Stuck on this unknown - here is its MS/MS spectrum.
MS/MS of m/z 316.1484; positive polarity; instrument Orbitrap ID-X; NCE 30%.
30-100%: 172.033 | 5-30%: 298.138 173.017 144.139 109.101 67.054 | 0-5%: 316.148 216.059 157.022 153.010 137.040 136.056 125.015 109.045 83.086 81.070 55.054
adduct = [M+H]+
neutral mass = 315.1401
precursor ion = C16H24ClFNO2+
fragments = 298.138 C16H22ClFNO+, 173.017 C8H7ClFO+, 172.033 C8H8ClFN+, 144.139 C8H18NO+, 136.056 C8H7FN+, 109.101 C8H13+, 83.086 C6H11+, 67.054 C5H7+
formula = C16H23ClFNO2
groups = alcohol, secondary amine, benzene ring, aryl fluoride, aryl chloride
smiles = OCC(NCC(O)c1ccc(F)cc1Cl)C1CCCCC1
name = 2-{[2-(2-chloro-4-fluorophenyl)-2-hydroxyethyl]amino}-2-cyclohexylethan-1-ol
